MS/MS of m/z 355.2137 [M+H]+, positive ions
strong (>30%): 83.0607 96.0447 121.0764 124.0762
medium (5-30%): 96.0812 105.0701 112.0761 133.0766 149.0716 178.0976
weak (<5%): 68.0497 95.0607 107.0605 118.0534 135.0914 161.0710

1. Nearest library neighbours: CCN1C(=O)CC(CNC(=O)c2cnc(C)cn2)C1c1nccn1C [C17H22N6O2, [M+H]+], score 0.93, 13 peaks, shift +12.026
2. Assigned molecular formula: C20H26N4O2
3. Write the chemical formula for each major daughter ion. 133.0766 C8H9N2+, 124.0762 C7H10NO+, 121.0764 C7H9N2+, 96.0447 C5H6NO+, 83.0607 C4H7N2+
4. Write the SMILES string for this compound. CCN1C(=O)CC(CNC(=O)Cc2ccc(C)cc2)C1c1nccn1C
5. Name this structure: N-{[(2R,3S)-1-ethyl-2-(1-methyl-1H-imidazol-2-yl)-5-oxopyrrolidin-3-yl]methyl}-2-(4-methylphenyl)acetamide
6. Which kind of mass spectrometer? Bruker timsTOF Pro 2
7. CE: 60 eV
8. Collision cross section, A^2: 185.6
